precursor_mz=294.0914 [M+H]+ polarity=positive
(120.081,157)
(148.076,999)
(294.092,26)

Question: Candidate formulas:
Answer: C8H18F2NO6P (+0.5 ppm), C13H15N3O3S (+2.4 ppm), C10H19ClF3NOS (+4.5 ppm); 42 CHNOPSFCl formulas within 10 ppm
Question: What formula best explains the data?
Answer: C13H15N3O3S
Question: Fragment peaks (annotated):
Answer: 148.076 C9H10NO+, 120.081 C8H10N+
Question: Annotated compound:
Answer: 4-[(2-methanesulfonyl-1H-imidazol-1-yl)methyl]-N-methylbenzamide
Question: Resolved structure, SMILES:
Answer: CNC(=O)c1ccc(Cn2ccnc2S(C)(=O)=O)cc1
Question: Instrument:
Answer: Bruker timsTOF Pro 2
Question: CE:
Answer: 20 eV
Question: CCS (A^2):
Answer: 168.7
